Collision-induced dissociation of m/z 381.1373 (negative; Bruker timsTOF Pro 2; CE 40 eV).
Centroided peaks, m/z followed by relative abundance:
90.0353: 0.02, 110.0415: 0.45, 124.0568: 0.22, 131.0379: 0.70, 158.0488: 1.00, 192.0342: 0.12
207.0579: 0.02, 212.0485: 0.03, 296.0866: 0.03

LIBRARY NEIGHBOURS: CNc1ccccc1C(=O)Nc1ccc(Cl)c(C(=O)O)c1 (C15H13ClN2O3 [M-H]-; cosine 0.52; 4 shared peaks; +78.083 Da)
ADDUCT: [M-H]-
FORMULA: C20H19FN4O3
PRECURSOR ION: C20H18FN4O3-
RDBE: 13
SMILES: COc1cn(-c2ccccc2)nc1C(=O)N(C)CC(=O)Nc1cccc(F)c1
